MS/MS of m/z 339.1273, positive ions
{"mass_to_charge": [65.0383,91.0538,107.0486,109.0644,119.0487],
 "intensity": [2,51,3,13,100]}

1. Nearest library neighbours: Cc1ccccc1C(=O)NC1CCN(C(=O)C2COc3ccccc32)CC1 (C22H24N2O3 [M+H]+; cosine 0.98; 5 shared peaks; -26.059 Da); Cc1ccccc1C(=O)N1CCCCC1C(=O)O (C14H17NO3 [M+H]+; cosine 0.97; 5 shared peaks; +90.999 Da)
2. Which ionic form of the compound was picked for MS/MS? [M+H]+
3. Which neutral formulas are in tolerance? C18H18N4OS (-0.3 ppm), C12H21Cl2FN6 (+3.4 ppm), C11H21F3O8 (+3.5 ppm), C15H25ClFO3P (-4.0 ppm), C20H19ClN2O (+4.2 ppm); 35 CHNOPSFCl formulas within 5 ppm
4. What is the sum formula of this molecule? C18H18N4OS
5. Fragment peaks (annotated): 119.0487 C8H7O+; 91.0538 C7H7+
6. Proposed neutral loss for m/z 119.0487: C10H12N4S
7. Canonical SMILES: Cc1ccccc1C(=O)NNc1ncnc2sc3c(c12)CCCC3
8. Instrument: Orbitrap ID-X
9. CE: NCE 60
